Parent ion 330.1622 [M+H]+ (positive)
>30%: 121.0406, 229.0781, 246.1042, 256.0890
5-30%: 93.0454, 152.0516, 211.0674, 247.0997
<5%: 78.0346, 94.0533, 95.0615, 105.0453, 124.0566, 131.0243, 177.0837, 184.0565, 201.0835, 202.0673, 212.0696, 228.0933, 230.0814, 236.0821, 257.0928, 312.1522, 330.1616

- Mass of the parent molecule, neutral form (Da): 329.1540
- Anyone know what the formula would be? C18H20FN3O2
- Which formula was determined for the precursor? C18H21FN3O2+
- What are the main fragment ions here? 256.0890 C14H11FN3O+, 246.1042 C13H13FN3O+, 229.0781 C13H10FN2O+, 211.0674 C13H8FN2+, 152.0516 C8H7FNO+
- Lost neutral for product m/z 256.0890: C4H10O
- Best-matching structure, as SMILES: c1cc(NC(=O)c2ccc(NC(=O)C(C)(C)C)nc2)cc(C)c1F
- Substance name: 6-(2,2-dimethylpropanamido)-N-(4-fluoro-3-methylphenyl)pyridine-3-carboxamide
- Instrument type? Bruker timsTOF Pro 2
- CE: 40 eV
- CCS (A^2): 189.1
